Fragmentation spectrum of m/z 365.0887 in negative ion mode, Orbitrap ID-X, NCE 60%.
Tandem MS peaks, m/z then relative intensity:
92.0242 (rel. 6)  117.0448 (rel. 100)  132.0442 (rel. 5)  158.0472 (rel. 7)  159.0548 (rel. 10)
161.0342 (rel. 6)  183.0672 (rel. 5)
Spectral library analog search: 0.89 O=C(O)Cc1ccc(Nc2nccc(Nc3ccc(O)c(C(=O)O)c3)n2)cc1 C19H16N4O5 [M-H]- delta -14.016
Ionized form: [M-H]-
Formulas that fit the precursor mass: C15H18ClF3N2O3 (+0.5 ppm), C18H14N4O5 (-1.2 ppm), C11H19F4N2O5P (-2.2 ppm); 69 CHNOPSFCl formulas within 5 ppm
What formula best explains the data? C18H14N4O5
Exercise: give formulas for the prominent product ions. 183.0672 C10H7N4-
Which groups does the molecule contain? carboxylic acid, phenol, aniline nitrogen, benzene ring, pyrimidine
Tentative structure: O=C(O)c1ccc(Nc2nccc(Nc3ccc(O)c(C(=O)O)c3)n2)cc1
